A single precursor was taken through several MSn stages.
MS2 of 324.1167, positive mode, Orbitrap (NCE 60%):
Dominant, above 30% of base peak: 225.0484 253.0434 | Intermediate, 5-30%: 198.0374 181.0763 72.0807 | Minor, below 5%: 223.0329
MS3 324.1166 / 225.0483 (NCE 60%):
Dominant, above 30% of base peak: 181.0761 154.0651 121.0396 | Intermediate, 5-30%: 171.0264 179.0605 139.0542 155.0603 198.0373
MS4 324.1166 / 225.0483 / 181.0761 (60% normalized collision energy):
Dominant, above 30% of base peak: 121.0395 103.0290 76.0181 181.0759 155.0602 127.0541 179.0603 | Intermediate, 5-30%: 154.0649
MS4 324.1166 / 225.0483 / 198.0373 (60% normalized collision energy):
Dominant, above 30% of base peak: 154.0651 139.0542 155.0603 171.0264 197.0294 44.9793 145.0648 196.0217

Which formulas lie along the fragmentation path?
C18H18N3OS+, minus C5H9NO gives C13H9N2S+, minus CS gives C12H9N2+
C18H18N3OS+, minus C5H9NO gives C13H9N2S+, minus CHN gives C12H8NS+
Question: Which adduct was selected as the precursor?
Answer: [M+H]+
Question: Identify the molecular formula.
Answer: C18H17N3OS
Question: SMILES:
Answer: c1cc(-c2ccccc2)nc2sc(C(=O)N3CCCC3)c(N)c12
